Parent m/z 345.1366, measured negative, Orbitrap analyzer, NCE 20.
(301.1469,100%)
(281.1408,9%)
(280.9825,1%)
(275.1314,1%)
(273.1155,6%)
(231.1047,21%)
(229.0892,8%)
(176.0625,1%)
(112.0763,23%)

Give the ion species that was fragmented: [M-H]-
Formula: C17H19FN4O3
Neutral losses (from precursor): CO2 (carbon dioxide) to 301.1469
Connectivity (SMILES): CC(C)(C(=O)O)C(=O)N1CCn2c(Cc3ccccc3F)nnc2C1
